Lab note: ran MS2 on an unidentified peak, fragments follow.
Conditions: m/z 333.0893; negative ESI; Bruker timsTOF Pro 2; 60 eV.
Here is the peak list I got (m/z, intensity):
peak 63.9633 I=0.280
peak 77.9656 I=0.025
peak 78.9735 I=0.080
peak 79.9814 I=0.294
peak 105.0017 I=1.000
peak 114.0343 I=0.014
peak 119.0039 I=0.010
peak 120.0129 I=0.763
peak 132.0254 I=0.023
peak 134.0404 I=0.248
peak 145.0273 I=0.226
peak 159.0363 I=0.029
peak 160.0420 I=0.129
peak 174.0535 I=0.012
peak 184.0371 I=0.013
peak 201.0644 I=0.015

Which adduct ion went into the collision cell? [M-H]-
Give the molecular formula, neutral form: C14H17F3N2O2S
Assigned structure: O=S(=O)(NC1CCN(c2ccccc2C(F)(F)F)C1)C1CC1
